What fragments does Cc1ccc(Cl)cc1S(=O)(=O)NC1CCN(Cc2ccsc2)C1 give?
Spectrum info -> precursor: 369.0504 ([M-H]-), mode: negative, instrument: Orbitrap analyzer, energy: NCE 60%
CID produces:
Strong, over 30%: 63.9618 [O2S-],64.9696 [HO2S-],125.0154,188.9773
Medium, 5 to 30%: 140.0271,203.9882 [C7H7ClNO2S-]
